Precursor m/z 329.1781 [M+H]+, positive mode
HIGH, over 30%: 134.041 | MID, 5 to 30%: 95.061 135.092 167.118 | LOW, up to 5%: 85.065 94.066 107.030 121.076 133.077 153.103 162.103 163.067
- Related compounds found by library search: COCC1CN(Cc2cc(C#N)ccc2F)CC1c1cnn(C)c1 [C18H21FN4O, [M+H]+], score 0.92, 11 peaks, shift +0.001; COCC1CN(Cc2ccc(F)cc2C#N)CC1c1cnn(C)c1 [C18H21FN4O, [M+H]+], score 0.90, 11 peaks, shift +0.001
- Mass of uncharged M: 328.1699
- Predicted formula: C18H21FN4O
- Fragment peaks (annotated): 167.118 C9H15N2O+, 135.092 C8H11N2+, 134.041 C8H5FN+
- Compound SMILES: COCC1CN(Cc2ccc(F)c(C#N)c2)CC1c1cnn(C)c1
- Which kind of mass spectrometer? Bruker timsTOF Pro 2
- CE: 40 eV
- CCS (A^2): 182.7
